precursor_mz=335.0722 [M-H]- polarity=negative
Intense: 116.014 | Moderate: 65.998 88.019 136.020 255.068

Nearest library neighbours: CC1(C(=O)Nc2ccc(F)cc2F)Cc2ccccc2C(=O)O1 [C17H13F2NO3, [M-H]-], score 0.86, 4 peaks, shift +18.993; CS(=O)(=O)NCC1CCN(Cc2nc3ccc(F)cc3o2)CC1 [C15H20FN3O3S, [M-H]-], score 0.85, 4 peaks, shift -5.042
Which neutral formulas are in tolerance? C12H14F6O4 (-0.5 ppm), C15H14ClFN4O2 (+1.6 ppm), C8H16F4N6S2 (-5.7 ppm); 104 CHNOPSFCl formulas within 10 ppm
Identify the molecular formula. C15H14ClFN4O2
What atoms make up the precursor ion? C15H13ClFN4O2-
Peak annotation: 255.068 C13H8FN4O-, 116.014 C7H2NO-, 88.019 C6H2N-
RDBE: 10
Candidate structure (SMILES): O=C(N)c1ccc(NC(=O)c2nc(C(C)C)ncc2Cl)cc1F
Which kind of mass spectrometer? Bruker timsTOF Pro 2
Which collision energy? 60 eV
Collision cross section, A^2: 181.6
